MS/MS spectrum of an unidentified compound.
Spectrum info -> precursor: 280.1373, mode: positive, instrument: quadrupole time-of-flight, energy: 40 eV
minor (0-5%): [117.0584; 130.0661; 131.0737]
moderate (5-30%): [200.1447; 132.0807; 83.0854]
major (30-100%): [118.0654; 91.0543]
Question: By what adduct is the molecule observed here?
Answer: [M+H-CH3OH]+
Question: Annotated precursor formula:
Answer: C15H22NO2S+
Question: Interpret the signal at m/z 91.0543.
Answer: C7H7+
Question: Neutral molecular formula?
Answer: C16H25NO3S
Question: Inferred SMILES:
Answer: COC(CNc1ccccc1CS(C)(=O)=O)C1CCCC1
